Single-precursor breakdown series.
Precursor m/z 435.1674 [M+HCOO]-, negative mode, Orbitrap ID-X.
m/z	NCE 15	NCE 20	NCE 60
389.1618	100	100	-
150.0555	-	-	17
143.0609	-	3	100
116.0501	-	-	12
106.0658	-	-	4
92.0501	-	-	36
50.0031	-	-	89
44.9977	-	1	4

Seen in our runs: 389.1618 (C22H21N4O3-) tops the low-energy scan, 143.0609 (C9H7N2-) tops the high-energy scan.
1. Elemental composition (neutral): C22H22N4O3
2. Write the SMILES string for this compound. O=C(c1cccc(NC(=O)c2cnn(-c3ccccc3)c2)c1C)N1CCOCC1
